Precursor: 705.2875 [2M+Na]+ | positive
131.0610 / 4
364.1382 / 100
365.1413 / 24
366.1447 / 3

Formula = C17H19N5O3
Fragments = 364.1382 C17H19N5NaO3+, 131.0610 C8H7N2+
Smiles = COC1CC(c2nc(C)no2)N(C(=O)Cn2ncc3ccccc32)C1
Instrument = Bruker timsTOF Pro 2
Collision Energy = 60 eV
Ccs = 255.5
